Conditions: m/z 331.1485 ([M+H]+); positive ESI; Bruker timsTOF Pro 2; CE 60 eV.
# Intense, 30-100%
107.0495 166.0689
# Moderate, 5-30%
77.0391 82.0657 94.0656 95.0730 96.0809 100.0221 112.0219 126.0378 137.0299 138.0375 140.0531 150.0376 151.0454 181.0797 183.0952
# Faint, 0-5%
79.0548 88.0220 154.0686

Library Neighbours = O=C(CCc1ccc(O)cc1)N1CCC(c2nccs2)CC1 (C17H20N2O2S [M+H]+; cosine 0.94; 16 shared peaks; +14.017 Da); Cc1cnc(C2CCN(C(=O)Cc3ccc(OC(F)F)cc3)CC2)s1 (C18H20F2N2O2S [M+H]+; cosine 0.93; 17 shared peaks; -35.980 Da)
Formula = C18H22N2O2S
Diagnostic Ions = 107.0495 = hydroxybenzyl, 77.0391 = phenyl
Smiles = Cc1cnc(C2CCN(C(=O)CCc3ccc(O)cc3)CC2)s1
Name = 3-(4-hydroxyphenyl)-1-[4-(5-methyl-1,3-thiazol-2-yl)piperidin-1-yl]propan-1-one
